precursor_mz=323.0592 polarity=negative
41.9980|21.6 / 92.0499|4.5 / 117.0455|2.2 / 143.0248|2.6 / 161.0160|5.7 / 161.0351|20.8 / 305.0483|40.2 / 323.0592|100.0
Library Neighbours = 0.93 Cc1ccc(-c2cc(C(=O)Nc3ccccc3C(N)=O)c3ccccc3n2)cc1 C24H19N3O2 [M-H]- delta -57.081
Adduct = [M-H]-
Formula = C18H13ClN2O2
Fragments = 305.0483 C18H10ClN2O-, 161.0351 C8H5N2O2-, 161.0160 C10H6Cl-, 92.0499 C6H6N-, 41.9980 CNO-
Groups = amide; benzene ring; aryl chloride
Name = N-[2-(aminocarbonyl)phenyl]-5-chloro-1-naphthamide
Smiles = NC(=O)c1ccccc1NC(=O)c1cccc2c(Cl)cccc12
Instrument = Orbitrap ID-X
Collision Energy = stepped or merged NCE 20/45/60
